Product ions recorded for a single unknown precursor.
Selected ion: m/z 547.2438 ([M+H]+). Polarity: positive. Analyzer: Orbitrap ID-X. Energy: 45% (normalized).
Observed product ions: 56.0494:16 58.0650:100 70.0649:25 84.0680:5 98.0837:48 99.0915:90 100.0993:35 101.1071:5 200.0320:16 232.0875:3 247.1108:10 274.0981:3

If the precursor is [M+H]+, then M = 547.2438 - 1.0073 = 546.2365 Da.
205 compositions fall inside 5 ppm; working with C30H29F3N6O (+1.9 ppm; RDBE 18).
Given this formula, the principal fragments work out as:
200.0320 C9H5F3NO+, loss of C21H25N5
101.1071 C5H13N2+, loss of C25H17F3N4O
100.0993 C5H12N2+, loss of C25H18F3N4O
99.0915 C5H11N2+, loss of C25H19F3N4O
98.0837 C5H10N2+, loss of C25H20F3N4O
84.0680 C4H8N2+, loss of C26H22F3N4O
70.0649 C4H8N+, loss of C26H22F3N5O
58.0650 C3H8N+, loss of C27H22F3N5O
56.0494 C3H6N+, loss of C27H24F3N5O
Structural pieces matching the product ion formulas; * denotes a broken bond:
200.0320 *Cc1cc(NC(*)=O)cc(C(F)(F)F)c1
101.1071 *N1CCN(C)CC1
100.0993 *N1CCN(C)CC1
99.0915 *N1CCN(C)CC1
Formula C30H29F3N6O - structure CCc1ccc(C(=O)Nc2cc(CN3CCN(C)CC3)cc(C(F)(F)F)c2)cc1C#Cc1cnc2ccnn2c1.
